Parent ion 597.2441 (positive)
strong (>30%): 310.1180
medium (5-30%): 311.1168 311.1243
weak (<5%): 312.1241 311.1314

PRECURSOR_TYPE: [2M+Na]+
MONOISOTOPIC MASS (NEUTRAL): 287.1270
Chemical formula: C15H17N3O3
Instrument: Bruker timsTOF Pro 2
Energy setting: 40 eV
Collision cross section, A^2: 234.9
